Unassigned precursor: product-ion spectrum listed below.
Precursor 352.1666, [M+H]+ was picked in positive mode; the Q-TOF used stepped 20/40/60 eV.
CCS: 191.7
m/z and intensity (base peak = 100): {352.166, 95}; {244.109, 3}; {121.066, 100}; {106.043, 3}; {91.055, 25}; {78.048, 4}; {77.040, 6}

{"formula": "C20H21N3O3", "smiles": "CCOc1ccc(-n2ccnc(NCc3cccc(OC)c3)c2=O)cc1"}
